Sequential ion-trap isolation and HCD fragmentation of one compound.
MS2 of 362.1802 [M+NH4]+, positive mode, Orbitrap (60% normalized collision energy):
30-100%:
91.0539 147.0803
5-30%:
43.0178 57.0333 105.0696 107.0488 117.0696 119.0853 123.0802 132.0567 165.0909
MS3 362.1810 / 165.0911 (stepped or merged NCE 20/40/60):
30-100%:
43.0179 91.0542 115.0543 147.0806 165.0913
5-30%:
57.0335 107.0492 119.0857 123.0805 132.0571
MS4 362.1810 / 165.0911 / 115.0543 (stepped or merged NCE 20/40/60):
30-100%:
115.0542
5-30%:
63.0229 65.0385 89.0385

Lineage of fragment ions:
C16H28NO8+, minus C6H15NO6 gives C10H13O2+, minus CH6O2 gives C9H7+
Question: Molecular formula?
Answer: C16H24O8
Question: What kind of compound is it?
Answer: Organic oxygen compounds > Organooxygen compounds > Carbohydrates and carbohydrate conjugates
Question: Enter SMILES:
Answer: COc1ccc(C(OC2OC(CO)C(O)C(O)C2O)C(C)O)cc1
Question: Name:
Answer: 2-[2-hydroxy-1-(4-methoxyphenyl)propoxy]-6-(hydroxymethyl)oxane-3,4,5-triol
